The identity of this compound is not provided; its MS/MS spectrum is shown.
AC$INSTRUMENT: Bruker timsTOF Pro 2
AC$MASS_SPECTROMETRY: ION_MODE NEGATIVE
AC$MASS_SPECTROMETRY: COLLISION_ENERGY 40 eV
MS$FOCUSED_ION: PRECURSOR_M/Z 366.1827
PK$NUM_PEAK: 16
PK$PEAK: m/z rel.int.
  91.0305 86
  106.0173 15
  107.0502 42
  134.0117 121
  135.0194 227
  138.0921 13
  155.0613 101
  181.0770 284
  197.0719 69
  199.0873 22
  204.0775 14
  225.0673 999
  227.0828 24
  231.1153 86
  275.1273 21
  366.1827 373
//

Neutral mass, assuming [M-H]-: 366.1827 + 1.0073 = 367.1900 Da.
Filtering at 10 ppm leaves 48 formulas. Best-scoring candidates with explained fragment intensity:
C14H25N9OS -0.8 ppm, 100%
C21H25N3O3 +1.0 ppm, 100%
C18H26FN3O4 -2.1 ppm, 83%
C17H29F3NO2P +3.2 ppm, 86%
C16H26ClN7O +3.4 ppm, 83%
Tie-break: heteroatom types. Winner C21H25N3O3 (+1.0 ppm, RDBE 11); runner-up C14H25N9OS needs more element kinds.
Fragment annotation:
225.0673 C13H9N2O2-, loss of C8H15NO
181.0770 C12H9N2-, loss of C9H15NO3
155.0613 C10H7N2-, loss of C11H17NO3
135.0194 C6H3N2O2-, loss of C15H21NO
134.0117 C6H2N2O2-, loss of C15H22NO
Structure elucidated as Cc1ccc(Oc2ccc(NC(=O)N3CCC(C4CCOC4)C3)cn2)cc1; its formula is C21H25N3O3.
